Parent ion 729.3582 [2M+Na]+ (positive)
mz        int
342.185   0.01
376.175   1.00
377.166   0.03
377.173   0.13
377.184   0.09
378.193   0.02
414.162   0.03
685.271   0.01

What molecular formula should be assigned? C19H23N5O2
Precursor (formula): C38H46N10NaO4+
Which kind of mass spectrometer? Bruker timsTOF Pro 2
Which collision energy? 20 eV
Collision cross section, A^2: 257.6
